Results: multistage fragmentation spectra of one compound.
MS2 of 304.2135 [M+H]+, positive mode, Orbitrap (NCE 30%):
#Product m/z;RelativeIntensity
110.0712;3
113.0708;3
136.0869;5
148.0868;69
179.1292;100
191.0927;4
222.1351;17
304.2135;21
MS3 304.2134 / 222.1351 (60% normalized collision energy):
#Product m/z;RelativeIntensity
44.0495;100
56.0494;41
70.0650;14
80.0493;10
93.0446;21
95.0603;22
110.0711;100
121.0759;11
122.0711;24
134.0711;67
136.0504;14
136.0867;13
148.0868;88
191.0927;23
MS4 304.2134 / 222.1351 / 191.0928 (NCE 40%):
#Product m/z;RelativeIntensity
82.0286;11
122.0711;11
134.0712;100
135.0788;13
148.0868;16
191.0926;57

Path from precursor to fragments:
C16H26N5O+, minus C6H10 gives C10H16N5O+, minus CH5N gives C9H11N4O+
{"formula": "C16H25N5O", "smiles": "c1(N2CC(N(C)C(=O)NC3CCCCC3)C2)ccc(C)nn1"}
